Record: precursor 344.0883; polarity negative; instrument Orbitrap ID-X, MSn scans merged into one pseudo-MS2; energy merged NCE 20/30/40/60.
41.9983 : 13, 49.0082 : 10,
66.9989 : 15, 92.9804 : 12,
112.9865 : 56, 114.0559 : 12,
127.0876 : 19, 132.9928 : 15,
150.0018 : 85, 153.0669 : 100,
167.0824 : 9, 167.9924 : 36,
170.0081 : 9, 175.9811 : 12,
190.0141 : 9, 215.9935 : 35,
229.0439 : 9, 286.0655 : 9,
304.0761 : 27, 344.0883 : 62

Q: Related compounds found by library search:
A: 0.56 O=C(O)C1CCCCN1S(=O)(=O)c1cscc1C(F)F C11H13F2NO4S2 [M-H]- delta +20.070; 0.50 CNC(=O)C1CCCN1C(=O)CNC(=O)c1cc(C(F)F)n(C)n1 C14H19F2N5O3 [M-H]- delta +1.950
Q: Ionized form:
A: [M-H]-
Q: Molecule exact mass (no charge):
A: 345.0959
Q: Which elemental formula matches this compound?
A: C14H17F2N3O3S
Q: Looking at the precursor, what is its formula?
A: C14H16F2N3O3S-
Q: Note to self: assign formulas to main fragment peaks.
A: 304.0761 C14H14N3O3S-; 215.9935 C8H4F2NO2S-; 167.9924 C7H3FNOS-; 153.0669 C7H9N2O2-; 150.0018 C7H4NOS-; 132.9928 C5H3F2S-; 127.0876 C6H11N2O-; 112.9865 C5H2FS-
Q: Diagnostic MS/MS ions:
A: 41.9983 = cyanate
Q: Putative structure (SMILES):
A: CNC(=O)C1CCCN1C(=O)CNC(=O)c1ccsc1C(F)F
